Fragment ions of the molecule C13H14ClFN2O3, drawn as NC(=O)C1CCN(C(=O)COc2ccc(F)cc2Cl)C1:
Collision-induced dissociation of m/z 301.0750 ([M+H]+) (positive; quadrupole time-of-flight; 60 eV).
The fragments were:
**dominant (30-100%)** 95.030 / 128.991
**intermediate (5-30%)** 70.030 / 70.066 / 72.046 / 74.016 / 83.073 / 86.048 / 96.038 / 108.986 / 111.000 / 112.077 / 131.007 / 156.998 / 159.001
**minor (0-5%)** 68.051 / 75.025 / 80.051 / 93.015 / 98.062
